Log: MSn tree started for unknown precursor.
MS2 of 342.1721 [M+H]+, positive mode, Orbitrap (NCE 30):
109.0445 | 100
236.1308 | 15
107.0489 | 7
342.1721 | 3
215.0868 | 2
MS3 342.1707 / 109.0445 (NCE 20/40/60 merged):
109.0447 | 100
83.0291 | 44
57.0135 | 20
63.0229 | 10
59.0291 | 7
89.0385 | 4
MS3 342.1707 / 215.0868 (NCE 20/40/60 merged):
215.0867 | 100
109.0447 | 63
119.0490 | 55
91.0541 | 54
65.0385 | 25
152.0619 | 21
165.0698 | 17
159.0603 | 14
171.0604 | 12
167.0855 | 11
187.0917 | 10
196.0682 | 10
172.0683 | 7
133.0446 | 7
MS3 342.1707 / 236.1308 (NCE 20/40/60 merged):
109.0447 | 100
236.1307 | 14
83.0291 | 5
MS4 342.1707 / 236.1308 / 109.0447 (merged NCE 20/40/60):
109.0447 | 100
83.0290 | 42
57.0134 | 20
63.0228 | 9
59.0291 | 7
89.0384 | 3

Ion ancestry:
C18H21FN5O+, minus C11H15N5O gives C7H6F+
C18H21FN5O+, minus C4H9N5 gives C14H12FO+
Which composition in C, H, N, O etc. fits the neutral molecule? C18H20FN5O. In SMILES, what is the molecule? CCCn1nnnc1NCc1ccccc1OCc1ccc(F)cc1.
